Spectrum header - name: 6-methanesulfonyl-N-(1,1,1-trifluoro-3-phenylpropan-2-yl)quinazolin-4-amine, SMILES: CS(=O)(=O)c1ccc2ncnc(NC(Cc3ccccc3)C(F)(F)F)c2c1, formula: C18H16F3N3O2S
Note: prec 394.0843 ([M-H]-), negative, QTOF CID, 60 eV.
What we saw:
BIG PEAKS:
224.044 204.038 140.025 170.036 141.032 275.086 240.039
MID-SIZE PEAKS:
199.055 143.049 226.008 154.041 274.078 233.025 245.095 288.006 184.032
